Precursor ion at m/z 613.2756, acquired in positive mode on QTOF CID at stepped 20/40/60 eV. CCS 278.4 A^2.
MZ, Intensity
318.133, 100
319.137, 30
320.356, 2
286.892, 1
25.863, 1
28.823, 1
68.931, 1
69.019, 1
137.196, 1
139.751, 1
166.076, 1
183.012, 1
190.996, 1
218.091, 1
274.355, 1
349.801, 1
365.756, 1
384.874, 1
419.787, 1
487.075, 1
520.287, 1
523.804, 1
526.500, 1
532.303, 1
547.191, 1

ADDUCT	[2M+Na]+
FORMULA	C16H17N5O
FRAGMENTS	318.133 C16H17N5NaO+
RDBE	11
SMILES	c12ccc(N3CCCC3c3ccc(OC)cc3)nn1cnn2
